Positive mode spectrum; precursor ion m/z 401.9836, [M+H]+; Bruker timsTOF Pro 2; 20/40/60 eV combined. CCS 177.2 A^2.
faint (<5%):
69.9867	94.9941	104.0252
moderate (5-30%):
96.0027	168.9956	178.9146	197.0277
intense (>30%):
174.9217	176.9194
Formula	C15H16BrNO3S2
Rdbe	8
Groups	amide; sulfone; benzene ring; thiophene; aryl bromide
Smiles	CCS(=O)(=O)c1ccccc1C(=O)N(C)Cc1cc(Br)cs1
